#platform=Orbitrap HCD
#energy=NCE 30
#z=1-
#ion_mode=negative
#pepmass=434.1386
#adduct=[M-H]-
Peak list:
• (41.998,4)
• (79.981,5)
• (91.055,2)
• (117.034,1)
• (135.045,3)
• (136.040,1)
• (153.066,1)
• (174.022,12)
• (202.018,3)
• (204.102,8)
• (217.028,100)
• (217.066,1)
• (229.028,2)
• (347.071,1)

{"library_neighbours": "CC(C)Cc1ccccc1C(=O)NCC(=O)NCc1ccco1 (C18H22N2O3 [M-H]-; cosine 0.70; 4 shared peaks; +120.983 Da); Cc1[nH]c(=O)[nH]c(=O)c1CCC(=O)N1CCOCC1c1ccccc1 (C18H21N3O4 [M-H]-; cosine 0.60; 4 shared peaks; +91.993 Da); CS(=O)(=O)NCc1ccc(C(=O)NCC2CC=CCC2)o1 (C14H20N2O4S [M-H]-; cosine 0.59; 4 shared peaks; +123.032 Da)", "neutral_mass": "435.1464", "candidate_formulas": "C20H25N3O6S (-1.2 ppm), C12H28F2N7O2PS2 (+1.7 ppm), C14H30ClN3O8S (+3.8 ppm); 97 CHNOPSFCl formulas within 5 ppm", "formula": "C20H25N3O6S", "diagnostic_ions": "41.998 = cyanate", "smiles": "Cc1oc(C)c(S(N)(=O)=O)c1C(=O)NCC(C(=O)N1CCOCC1)c1ccccc1"}
